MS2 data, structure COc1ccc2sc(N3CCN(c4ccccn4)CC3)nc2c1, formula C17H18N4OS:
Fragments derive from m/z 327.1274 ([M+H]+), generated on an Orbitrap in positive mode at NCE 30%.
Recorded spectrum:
# Intense (> 30 %)
121.076; 207.059; 327.127
# Moderate (5–30 %)
147.092
